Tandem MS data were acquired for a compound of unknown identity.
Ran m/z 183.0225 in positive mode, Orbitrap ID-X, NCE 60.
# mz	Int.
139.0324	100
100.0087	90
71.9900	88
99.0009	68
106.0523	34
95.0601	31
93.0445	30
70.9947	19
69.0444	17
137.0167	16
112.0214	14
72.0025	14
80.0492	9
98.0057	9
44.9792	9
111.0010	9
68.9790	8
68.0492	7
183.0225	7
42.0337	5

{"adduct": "[M+H]+", "precursor_ion": "C7H7N2O2S+", "neutral_losses": "CO2 (carbon dioxide) to 139.0324, CH2O2 (formic acid (or H2O + CO)) to 137.0167", "formula": "C7H6N2O2S", "groups": "carboxylic acid; imidazole; thiazole", "smiles": "Cc1c(C(=O)O)sc2nccn12"}
